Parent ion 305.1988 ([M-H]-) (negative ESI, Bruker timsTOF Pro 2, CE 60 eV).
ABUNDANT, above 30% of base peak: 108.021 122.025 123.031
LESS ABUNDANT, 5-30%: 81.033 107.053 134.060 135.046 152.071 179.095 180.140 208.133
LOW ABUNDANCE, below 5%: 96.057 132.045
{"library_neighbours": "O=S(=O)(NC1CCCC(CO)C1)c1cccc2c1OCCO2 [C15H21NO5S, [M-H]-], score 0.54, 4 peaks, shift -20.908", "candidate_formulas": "C9H26N10S (-0.6 ppm), C16H26N4O2 (+1.6 ppm), C13H27FN4O3 (-2.1 ppm), C11H27ClN8 (+4.4 ppm); 11 CHNOPSFCl formulas within 10 ppm", "formula": "C16H26N4O2", "smiles": "Cn1cc(NC(=O)C2(CC(=O)NC(C)(C)C)CCCC2)cn1"}
